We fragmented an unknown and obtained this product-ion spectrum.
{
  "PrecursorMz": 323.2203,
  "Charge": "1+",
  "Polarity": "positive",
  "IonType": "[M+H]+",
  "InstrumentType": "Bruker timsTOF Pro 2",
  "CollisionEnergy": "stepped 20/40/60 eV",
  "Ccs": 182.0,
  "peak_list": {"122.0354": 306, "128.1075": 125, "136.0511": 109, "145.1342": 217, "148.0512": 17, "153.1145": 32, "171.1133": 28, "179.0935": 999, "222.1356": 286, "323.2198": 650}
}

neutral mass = 322.2117
precursor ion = C15H27N6O2+
fragments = 222.1356 C10H16N5O+; 179.0935 C8H11N4O+; 153.1145 C7H13N4+; 145.1342 C7H17N2O+; 136.0511 C6H6N3O+; 128.1075 C7H14NO+; 122.0354 C5H4N3O+
formula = C15H26N6O2
rdbe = 6
smiles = CC1CN(CCNC(=O)Nc2cc3n(n2)CCN(C)C3)CCO1
name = 3-{5-methyl-4H,5H,6H,7H-pyrazolo[1,5-a]pyrazin-2-yl}-1-[2-(2-methylmorpholin-4-yl)ethyl]urea
